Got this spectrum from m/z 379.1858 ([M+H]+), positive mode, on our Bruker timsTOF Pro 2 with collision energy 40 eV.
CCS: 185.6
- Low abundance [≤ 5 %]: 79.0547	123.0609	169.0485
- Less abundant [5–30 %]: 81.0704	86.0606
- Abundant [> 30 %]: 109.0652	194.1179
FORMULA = C20H27FN2O2S
GROUPS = amide; lactam; thioether; benzene ring; aryl fluoride
SMILES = CSCc1cc(F)ccc1CNC(=O)C1CCCCC1N1CCCC1=O
